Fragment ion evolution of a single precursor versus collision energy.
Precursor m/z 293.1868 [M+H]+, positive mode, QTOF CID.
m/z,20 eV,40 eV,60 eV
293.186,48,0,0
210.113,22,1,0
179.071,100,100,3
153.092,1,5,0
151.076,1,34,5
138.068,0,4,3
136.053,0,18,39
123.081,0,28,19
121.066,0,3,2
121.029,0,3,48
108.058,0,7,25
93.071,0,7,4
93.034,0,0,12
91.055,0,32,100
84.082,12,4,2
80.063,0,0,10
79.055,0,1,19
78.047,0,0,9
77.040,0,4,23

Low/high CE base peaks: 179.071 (C10H11O3+) / 91.055 (C7H7+).
Formula	C16H24N2O3
Smiles	C1CNCCC1N(C)C(=O)c1cc(OC)c(C)c(OC)c1
